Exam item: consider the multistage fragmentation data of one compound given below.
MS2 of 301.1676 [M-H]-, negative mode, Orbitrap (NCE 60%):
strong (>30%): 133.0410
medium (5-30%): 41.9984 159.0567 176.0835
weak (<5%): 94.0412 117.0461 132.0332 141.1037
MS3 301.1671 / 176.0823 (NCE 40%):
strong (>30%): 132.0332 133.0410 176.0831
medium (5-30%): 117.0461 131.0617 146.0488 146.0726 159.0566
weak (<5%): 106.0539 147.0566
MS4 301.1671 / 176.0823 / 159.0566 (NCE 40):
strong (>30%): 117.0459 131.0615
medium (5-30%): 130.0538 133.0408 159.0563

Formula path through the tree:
C16H21N4O2-, minus C7H11NO gives C9H10N3O-, minus H3N gives C9H7N2O-
- Molecular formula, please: C16H22N4O2
- Which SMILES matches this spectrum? C(=O)(CCC1CCNC1)NCCn1c(=O)[nH]c2ccccc21
